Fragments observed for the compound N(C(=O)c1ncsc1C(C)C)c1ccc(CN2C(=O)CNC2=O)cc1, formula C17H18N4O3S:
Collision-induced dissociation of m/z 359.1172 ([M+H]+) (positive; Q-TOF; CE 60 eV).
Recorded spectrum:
major: 99.0270	126.0379 [C6H8NS+] | moderate: 86.0069 [C3H4NS+]	98.0079	109.0111 [C6H5S+]	154.0328 [C7H8NOS+] | minor: 65.0395	82.0661	97.0113 [C5H5S+]	136.0222 [C7H6NS+]
CCS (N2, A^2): 191.6
